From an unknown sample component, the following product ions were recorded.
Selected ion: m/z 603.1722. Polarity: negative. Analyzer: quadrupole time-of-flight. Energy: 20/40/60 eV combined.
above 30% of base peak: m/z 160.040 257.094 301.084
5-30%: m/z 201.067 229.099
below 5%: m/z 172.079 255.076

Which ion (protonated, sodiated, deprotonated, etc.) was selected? [2M-H]-. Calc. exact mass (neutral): 302.0903. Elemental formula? C15H14N2O5. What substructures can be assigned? carboxylic acid; amide; imide; benzene ring; pyrrolidine. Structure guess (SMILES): C1CCC(C(=O)O)N1C(=O)c1ccc2c(c1)C(=O)N(C)C2=O.
